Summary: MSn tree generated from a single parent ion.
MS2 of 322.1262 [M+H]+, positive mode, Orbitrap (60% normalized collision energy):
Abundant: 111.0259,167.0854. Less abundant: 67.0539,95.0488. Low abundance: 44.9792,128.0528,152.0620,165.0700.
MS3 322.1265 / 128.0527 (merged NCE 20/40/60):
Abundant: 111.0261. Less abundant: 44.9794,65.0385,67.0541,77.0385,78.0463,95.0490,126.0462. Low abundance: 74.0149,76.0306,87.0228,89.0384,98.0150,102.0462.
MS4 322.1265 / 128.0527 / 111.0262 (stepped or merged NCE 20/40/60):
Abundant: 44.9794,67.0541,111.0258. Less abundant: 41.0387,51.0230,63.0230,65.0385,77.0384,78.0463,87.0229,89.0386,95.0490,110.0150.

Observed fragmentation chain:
C20H20NOS+, minus C14H10O gives C6H10NS+, minus H3N gives C6H7S+
{"formula": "C20H19NOS", "smiles": "c1(CC(=O)NCCc2cccs2)ccc(-c2ccccc2)cc1"}
